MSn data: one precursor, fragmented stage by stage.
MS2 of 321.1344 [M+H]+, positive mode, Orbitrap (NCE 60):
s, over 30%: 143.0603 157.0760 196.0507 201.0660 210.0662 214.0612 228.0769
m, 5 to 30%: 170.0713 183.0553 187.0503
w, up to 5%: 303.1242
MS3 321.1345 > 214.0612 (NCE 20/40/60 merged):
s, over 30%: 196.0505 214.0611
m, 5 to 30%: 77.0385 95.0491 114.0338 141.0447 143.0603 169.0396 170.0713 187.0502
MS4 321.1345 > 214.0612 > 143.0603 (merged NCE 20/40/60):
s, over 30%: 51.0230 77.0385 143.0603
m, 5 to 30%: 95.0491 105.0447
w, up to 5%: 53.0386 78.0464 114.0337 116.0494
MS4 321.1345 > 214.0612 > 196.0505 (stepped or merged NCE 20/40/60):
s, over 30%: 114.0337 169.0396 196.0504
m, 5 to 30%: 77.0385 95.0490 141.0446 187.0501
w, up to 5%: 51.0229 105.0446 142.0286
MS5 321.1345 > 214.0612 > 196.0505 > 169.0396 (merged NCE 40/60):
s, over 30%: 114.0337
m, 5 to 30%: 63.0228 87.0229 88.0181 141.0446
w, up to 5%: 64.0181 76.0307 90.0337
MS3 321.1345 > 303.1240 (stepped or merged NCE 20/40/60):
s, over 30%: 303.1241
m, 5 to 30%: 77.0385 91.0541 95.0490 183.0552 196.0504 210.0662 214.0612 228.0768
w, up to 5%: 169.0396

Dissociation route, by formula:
C18H17N4O2+ -(C7H9N)-> C11H8N3O2+ -(H2O)-> C11H6N3O+ -(CHN)-> C10H5N2O+
C18H17N4O2+ -(H2O)-> C18H15N4O+
Question: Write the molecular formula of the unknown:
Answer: C18H16N4O2
Question: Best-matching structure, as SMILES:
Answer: Cc1ccc(NC(=O)c2[nH]cnc2C(=O)Nc2ccccc2)cc1
